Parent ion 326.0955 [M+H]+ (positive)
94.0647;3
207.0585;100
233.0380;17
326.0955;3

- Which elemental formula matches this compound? C17H15N3O2S
- Assigned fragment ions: 233.0380 C11H9N2O2S+, 207.0585 C10H11N2OS+, 94.0647 C6H8N+
- Molecular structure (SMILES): COc1ccc(-c2csc(NC(=O)Nc3ccccc3)n2)cc1
- Instrument: Orbitrap ID-X
- Which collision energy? NCE 30%
